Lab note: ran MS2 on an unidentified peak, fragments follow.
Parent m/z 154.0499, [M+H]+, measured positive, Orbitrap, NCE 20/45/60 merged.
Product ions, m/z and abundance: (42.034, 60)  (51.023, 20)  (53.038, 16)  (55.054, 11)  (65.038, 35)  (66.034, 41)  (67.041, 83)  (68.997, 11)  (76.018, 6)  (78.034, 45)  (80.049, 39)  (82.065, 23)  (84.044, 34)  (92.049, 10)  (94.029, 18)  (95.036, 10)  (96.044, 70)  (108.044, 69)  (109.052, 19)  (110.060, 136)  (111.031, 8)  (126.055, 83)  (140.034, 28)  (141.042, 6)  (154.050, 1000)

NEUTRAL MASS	153.0426
PRECURSOR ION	C7H8NO3+
FRAGMENTS	126.055 C6H8NO2+, 110.060 C6H8NO+, 67.041 C4H5N+
NEUTRAL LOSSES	CO (carbon monoxide) to 126.055, CO2 (carbon dioxide) to 110.060
FORMULA	C7H7NO3
RDBE	5
GROUPS	carboxylic acid, pyridine
SMILES	Cn1ccc(C(=O)O)cc1=O
